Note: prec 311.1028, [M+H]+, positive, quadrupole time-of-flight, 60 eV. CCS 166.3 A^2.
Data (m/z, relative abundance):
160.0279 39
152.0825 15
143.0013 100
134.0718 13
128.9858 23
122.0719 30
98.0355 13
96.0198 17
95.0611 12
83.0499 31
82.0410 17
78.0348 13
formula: C12H15ClN6O2
rdbe: 8
smiles: n1cc(Cl)c(NCC2CCOC2c2ncn[nH]2)nc1OC
